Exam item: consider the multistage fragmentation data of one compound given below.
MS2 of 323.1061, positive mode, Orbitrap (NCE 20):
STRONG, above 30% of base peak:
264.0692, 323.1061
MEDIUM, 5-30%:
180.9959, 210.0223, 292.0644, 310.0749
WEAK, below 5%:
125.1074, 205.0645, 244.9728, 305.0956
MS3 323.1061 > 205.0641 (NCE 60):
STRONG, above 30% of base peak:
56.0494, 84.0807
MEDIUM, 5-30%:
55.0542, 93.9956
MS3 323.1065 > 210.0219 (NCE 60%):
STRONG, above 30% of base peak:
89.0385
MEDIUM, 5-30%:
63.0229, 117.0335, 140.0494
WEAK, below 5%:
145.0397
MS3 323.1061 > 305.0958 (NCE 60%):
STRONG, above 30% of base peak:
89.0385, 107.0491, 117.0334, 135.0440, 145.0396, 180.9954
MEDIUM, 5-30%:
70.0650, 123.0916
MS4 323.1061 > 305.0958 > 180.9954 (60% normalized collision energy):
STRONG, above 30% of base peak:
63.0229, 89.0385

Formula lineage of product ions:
C15H19N2O4S+ -(C8H6O)-> C7H13N2O3S+
C15H19N2O4S+ -(C6H11NO)-> C9H8NO3S+
C15H19N2O4S+ -(H2O)-> C15H17N2O3S+ -(C7H12N2)-> C8H5O3S+
Adduct: [M+H]+
Formula: C15H18N2O4S
Smiles: CNC(=O)C1CCCN(S(=O)(=O)c2cccc3ccoc23)C1
